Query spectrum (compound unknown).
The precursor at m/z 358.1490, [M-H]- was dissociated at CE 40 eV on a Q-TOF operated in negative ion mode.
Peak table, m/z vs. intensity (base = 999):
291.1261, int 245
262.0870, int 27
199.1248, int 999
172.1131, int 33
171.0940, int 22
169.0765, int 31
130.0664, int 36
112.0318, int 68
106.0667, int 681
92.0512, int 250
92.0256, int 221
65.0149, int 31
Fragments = 291.1261 C17H15N4O-; 112.0318 C4H3FN3-; 92.0256 C4H2N3-
Formula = C18H19F2N5O
Rdbe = 11
Smiles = CCCc1c(C(=O)Nc2cnn(C(F)F)c2)cnn1-c1ccc(C)cc1
